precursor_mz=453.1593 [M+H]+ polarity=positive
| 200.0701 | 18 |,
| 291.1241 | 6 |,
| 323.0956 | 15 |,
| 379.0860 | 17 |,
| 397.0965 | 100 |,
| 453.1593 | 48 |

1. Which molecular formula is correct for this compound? C23H24N4O4S
2. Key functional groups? ester; lactam; thioether; benzene ring; pyridine
3. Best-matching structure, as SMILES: S(c1nnc(-c2ccncc2)o1)C1CCc2ccccc2N(CC(=O)OC(C)(C)C)C1=O
4. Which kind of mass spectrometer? Orbitrap ID-X
5. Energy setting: 20% (normalized)
